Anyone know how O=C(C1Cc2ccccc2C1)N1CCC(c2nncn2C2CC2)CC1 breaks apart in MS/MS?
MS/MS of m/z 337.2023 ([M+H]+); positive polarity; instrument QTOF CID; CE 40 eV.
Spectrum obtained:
- >30%: 193.1457 [C10H17N4+],117.0705 [C9H9+]
- 5-30%: 191.1298 [C10H15N4+],151.0986 [C7H11N4+],115.0550 [C9H7+],82.0661 [C5H8N+]
- <5%: 319.1927 [C20H23N4+],176.1191 [C10H14N3+],110.0721 [C5H8N3+],96.0564 [C4H6N3+],91.0548 [C7H7+]
CCS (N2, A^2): 183.1
